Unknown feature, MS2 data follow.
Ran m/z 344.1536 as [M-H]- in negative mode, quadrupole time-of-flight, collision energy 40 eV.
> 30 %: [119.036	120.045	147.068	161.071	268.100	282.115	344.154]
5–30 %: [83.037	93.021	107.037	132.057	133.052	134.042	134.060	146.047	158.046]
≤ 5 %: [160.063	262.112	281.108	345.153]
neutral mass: 345.1601
precursor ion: C17H19FN5O2-
fragments: 282.115 C15H13FN5-; 268.100 C14H11FN5-; 147.068 C7H7N4-
formula: C17H20FN5O2
rdbe: 10
groups: alcohol, aniline nitrogen, benzene ring, pyrimidine, aryl fluoride
smiles: Cc1nc2ncnn2c(NCc2ccc(COCCO)c(F)c2)c1C
